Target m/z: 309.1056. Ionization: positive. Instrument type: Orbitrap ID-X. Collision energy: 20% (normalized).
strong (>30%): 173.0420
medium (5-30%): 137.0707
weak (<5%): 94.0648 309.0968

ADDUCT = [M+H]+
FORMULA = C18H16N2OS
PRECURSOR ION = C18H17N2OS+
SMILES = O=C(NCc1ccccc1-c1ccsc1)Nc1ccccc1
